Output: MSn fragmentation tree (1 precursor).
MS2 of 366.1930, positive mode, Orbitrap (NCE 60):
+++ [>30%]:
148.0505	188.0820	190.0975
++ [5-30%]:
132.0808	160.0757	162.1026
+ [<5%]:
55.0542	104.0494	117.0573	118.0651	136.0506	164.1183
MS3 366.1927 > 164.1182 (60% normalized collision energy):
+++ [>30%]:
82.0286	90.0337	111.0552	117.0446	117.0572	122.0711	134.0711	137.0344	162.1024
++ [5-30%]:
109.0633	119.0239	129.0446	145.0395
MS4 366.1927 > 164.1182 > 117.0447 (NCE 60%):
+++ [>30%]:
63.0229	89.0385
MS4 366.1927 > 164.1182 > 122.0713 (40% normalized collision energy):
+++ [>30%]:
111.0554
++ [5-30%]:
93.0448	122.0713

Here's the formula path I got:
C20H24N5O2+ -(C11H10N2O2)-> C9H14N3+ -(C2H9N)-> C7H5N2+
C20H24N5O2+ -(C11H10N2O2)-> C9H14N3+ -(C3H6)-> C6H8N3+
Precursor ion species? [M+H]+
Assigned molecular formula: C20H23N5O2
Molecular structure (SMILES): O=C(Nc1ccc(N2CCCC2)nc1)NC1CC(=O)N(c2ccccc2)C1
